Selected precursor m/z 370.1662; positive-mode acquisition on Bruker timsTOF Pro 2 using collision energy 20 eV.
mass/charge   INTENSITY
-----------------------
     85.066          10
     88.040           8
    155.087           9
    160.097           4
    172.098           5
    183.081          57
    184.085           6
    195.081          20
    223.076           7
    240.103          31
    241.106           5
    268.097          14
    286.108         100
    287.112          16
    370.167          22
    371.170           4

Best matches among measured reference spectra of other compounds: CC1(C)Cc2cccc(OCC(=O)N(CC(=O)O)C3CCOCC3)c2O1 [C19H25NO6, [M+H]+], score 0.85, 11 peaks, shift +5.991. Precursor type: [M+H]+. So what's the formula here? C21H23NO5. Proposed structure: O=C(O)CN(C(=O)COc1ccccc1-c1ccccc1)C1CCOCC1.
